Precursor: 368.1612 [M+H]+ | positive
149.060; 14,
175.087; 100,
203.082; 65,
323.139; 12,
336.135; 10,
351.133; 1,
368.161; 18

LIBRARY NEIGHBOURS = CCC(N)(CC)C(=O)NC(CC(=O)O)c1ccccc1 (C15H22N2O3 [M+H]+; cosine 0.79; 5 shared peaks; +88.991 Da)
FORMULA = C20H21N3O4
PRECURSOR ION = C20H22N3O4+
FRAGMENTS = 336.135 C19H18N3O3+; 203.082 C11H11N2O2+; 175.087 C10H11N2O+; 149.060 C9H9O2+
NEUTRAL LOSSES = CH4O (methanol) to 336.135
SMILES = CCn1c(=O)n(CC(=O)NCc2ccc(C(=O)OC)cc2)c2ccccc21
INSTRUMENT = Bruker timsTOF Pro 2
COLLISION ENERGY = 20 eV
CCS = 195.7
